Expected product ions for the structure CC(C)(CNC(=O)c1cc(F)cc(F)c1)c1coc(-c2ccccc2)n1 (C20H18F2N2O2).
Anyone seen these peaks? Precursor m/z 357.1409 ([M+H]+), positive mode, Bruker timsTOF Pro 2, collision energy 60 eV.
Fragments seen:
77.039:430[C6H5+] 104.050:104[C7H6N+] 105.034:677[C7H5O+] 113.020:867[C6H3F2+] 117.057:85[C8H7N+] 141.015:999[C7H3F2O+] 144.081:78[C10H10N+] 157.089:106
